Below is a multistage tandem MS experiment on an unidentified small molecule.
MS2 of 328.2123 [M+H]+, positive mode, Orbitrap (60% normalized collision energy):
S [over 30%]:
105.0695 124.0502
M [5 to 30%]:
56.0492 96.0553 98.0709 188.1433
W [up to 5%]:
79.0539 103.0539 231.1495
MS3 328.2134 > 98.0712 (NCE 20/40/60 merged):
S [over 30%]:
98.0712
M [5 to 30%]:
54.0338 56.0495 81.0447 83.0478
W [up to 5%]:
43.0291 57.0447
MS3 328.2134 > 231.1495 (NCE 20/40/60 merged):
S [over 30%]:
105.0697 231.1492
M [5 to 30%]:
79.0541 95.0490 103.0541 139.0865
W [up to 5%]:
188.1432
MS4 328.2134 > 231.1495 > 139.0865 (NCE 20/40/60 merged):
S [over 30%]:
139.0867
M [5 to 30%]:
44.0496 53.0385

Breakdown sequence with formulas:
C18H26N5O+ -(C14H18N2O)-> C4H8N3+
C18H26N5O+ -(C4H7N3)-> C14H19N2O+ -(C7H8)-> C7H11N2O+
- Which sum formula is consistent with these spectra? C18H25N5O
- What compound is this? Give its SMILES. Cn1ccc(NC(=O)NC2CCN(CCc3ccccc3)CC2)n1
